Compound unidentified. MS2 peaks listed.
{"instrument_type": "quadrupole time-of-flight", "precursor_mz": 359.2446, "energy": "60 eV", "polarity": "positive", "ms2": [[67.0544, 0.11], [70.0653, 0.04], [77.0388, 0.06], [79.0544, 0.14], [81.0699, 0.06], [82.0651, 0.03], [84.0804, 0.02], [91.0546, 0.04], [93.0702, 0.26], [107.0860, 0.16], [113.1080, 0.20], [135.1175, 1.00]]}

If [M+H]+ is correct, the neutral compound is 359.2446 - 1.0073 = 358.2373 Da.
Against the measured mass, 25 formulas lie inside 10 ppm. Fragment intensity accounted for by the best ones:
C13H30N10S -0.7 ppm, 100%
C20H30N4O2 +1.2 ppm, 100%
C15H31ClN8 +3.6 ppm, 100%
C16H26N10 +8.7 ppm, 100%
C25H30N2 -10.0 ppm, 100%
The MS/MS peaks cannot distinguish C20H30N4O2 from C16H26N10. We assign C20H30N4O2 (+1.2 ppm error, RDBE 8).
Fragment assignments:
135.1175 C10H15+, loss of C10H16N4O2
113.1080 C6H13N2+, loss of C14H18N2O2
107.0860 C8H11+, loss of C12H20N4O2
93.0702 C7H9+, loss of C13H22N4O2
79.0544 C6H7+, loss of C14H24N4O2
Which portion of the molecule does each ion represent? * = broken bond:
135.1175 *C1C2CC3CC(C2)CC1C3
113.1080 *CN1CCCN(*)CC1
So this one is 1-(adamantane-2-carbonyl)-4-[(5-methyl-1,2,4-oxadiazol-3-yl)methyl]-1,4-diazepane, C20H30N4O2, with SMILES Cc1nc(CN2CCCN(C(=O)C3C4CC5CC(C4)CC3C5)CC2)no1.
